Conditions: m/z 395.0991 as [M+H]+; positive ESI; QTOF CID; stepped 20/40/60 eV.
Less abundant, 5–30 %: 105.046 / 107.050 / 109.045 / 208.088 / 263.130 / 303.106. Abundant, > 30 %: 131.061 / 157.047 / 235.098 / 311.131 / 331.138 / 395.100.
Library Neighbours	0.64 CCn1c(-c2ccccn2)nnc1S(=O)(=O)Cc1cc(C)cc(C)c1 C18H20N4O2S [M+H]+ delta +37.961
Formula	C17H16F2N4O3S
Fragments	157.047 C8H7F2O+, 109.045 C7H6F+
Smiles	CCn1c(-c2ccccn2)nnc1S(=O)(=O)Cc1cccc(OC(F)F)c1
